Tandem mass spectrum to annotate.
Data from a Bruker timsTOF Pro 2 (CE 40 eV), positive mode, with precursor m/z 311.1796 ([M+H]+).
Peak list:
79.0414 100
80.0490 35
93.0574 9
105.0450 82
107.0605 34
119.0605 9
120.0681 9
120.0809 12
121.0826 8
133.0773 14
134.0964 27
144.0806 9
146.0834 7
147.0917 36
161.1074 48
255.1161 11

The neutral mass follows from [M+H]+ as 311.1796 - 1.0073 = 310.1723 Da.
Of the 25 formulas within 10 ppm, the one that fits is C16H26N2O2S (+2.7 ppm, RDBE 5).
Major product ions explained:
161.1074 C10H13N2+, loss of C6H14O2S
147.0917 C9H11N2+, loss of C7H16O2S
105.0450 C6H5N2+, loss of C10H22O2S
80.0490 C5H6N+, loss of C11H21NO2S
79.0414 C5H5N+, loss of C11H22NO2S
So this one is 4-[1-(2-ethylbutanesulfonyl)-3,3-dimethylazetidin-2-yl]pyridine, C16H26N2O2S, with SMILES CCC(CC)CS(=O)(=O)N1CC(C)(C)C1c1ccncc1.
